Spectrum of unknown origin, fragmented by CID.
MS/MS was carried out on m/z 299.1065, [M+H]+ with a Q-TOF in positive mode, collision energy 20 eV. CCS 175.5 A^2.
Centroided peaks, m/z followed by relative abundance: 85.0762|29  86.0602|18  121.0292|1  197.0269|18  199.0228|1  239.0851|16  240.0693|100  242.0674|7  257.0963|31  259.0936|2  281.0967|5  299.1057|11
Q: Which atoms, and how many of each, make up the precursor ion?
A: C13H19N2O4S+
Q: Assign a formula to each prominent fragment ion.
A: 281.0967 C13H17N2O3S+, 257.0963 C11H17N2O3S+, 240.0693 C11H14NO3S+, 239.0851 C11H15N2O2S+, 197.0269 C9H9O3S+, 86.0602 C4H8NO+, 85.0762 C4H9N2+
Q: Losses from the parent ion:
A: H2O (water) to 281.0967; C2H2O (ketene) to 257.0963
Q: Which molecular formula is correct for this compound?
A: C13H18N2O4S
Q: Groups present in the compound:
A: amide; benzene ring
Q: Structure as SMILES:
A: O=C(C)NCCNC(=O)c1ccc(S(=O)(=O)CC)cc1
